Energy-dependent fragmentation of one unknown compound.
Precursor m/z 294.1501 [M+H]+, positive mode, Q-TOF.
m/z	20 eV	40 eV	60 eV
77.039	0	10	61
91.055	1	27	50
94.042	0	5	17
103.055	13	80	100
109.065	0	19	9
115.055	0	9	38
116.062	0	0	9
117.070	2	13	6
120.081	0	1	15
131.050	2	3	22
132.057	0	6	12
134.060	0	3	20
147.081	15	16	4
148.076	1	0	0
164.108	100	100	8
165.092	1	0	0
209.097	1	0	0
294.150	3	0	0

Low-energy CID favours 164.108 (C10H14NO+), whereas high-energy CID favours 103.055 (C8H7+).
Major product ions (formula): 164.108 C10H14NO+; 147.081 C10H11O+; 134.060 C8H8NO+; 132.057 C9H8O+; 131.050 C9H7O+; 120.081 C8H10N+; 117.070 C9H9+; 115.055 C9H7+
Which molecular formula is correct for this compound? C19H19NO2
Which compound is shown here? N-[1-(4-methoxyphenyl)cyclopropyl]bicyclo[4.2.0]octa-1,3,5-triene-7-carboxamide
Resolved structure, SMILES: COc1ccc(C2(NC(=O)C3Cc4ccccc43)CC2)cc1
